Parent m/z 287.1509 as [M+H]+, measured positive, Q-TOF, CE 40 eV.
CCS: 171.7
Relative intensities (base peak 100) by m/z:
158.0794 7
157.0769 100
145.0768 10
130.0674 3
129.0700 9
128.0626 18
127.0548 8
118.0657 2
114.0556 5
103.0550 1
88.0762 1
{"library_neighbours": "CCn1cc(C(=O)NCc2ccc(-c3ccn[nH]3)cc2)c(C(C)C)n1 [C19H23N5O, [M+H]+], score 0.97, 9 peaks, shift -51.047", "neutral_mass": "286.1430", "formula": "C15H18N4O2", "fragments": "157.0769 C10H9N2+; 145.0768 C9H9N2+; 114.0556 C5H8NO2+", "smiles": "[nH]1nccc1-c1ccc(CNC(=O)N2CCOCC2)cc1"}
